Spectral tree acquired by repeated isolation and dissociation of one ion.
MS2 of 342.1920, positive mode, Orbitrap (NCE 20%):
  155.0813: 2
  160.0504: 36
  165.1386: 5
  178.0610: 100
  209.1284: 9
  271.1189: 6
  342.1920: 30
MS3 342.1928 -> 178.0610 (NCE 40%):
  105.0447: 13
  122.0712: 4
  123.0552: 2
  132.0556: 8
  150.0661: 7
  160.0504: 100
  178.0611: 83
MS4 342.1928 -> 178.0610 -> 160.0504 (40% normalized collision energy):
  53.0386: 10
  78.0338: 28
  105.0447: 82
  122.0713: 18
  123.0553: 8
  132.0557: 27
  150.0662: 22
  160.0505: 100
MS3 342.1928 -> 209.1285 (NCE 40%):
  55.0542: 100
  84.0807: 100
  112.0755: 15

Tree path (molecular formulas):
C18H24N5O2+ -(C7H7N3)-> C11H17N2O2+
adduct	[M+H]+
formula	C18H23N5O2
smiles	Cc1ccn2ncc(C(=O)N3CCCC(C(=O)NCC4CC4)C3)c2n1
